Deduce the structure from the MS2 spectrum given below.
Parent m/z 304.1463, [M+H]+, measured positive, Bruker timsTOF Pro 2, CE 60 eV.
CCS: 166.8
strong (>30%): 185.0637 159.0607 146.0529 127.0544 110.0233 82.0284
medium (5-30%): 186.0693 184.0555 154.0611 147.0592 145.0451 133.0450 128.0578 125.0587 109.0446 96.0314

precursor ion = C16H19FN3O2+
diagnostic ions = 109.0446 = fluorobenzyl
formula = C16H18FN3O2
rdbe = 9
smiles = CCOc1cc(N2CC(O)CC2c2ccc(F)cc2)ncn1
